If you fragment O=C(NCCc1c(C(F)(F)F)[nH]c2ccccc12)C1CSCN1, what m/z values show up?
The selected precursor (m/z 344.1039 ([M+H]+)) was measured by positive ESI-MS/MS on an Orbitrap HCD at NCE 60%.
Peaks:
    44.049 : 7.6 "C2H6N+"
    58.995 : 13.1 "C2H3S+"
    61.010 : 7.0 "C2H5S+"
    88.021 : 100.0 "C3H6NS+"
    129.070 : 4.4 "C10H9+"
    143.073 : 13.5 "C10H9N+"
    144.080 : 6.5 "C10H10N+"
    156.080 : 8.8
    169.076 : 74.8 "C11H9N2+"
    172.055 : 5.6 "C11H7FN+"
    189.082 : 39.2 "C11H10FN2+"
    192.062 : 9.5 "C11H8F2N+"
    210.103 : 9.3 "C13H12N3+"
    212.068 : 8.2 "C11H9F3N+"
    227.064 : 8.5 "C13H11N2S+"
    238.097 : 17.3
